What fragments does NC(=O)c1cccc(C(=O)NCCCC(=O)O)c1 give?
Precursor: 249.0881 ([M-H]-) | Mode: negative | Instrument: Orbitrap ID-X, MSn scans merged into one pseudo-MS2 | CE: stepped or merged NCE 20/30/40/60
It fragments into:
Tall [above 30% of base peak]: 249.087 [C12H13N2O4-] 41.998 [CNO-]
Medium [5-30%]: 163.050 [C8H7N2O2-] 231.076 [C12H11N2O3-] 213.066 [C12H9N2O2-] 120.045 [C7H6NO-] 205.097 [C11H13N2O2-]
Short [below 5%]: 144.045 [C9H6NO-] 102.035 [C7H4N-] 203.082 [C11H11N2O2-]
